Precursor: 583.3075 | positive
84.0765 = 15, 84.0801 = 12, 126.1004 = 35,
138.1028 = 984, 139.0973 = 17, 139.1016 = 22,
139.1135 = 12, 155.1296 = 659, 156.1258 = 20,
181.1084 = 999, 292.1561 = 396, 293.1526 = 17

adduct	[2M+H]+
formula	C14H18FN5O
smiles	CC(C)c1nnc(CNC(=O)Nc2ccccc2F)n1C
name	1-(2-fluorophenyl)-3-{[4-methyl-5-(propan-2-yl)-4H-1,2,4-triazol-3-yl]methyl}urea
instrument	Bruker timsTOF Pro 2
collision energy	60 eV
ccs	237.1
